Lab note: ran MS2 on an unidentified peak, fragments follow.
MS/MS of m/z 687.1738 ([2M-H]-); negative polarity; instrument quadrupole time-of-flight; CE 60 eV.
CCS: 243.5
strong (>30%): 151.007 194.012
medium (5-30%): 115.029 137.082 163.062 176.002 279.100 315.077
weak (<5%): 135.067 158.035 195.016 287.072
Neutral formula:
C14H13ClN8O
Structure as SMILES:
c1(CNC(=O)c2ccc(-n3cnnn3)cc2Cl)nc(C2CC2)n[nH]1
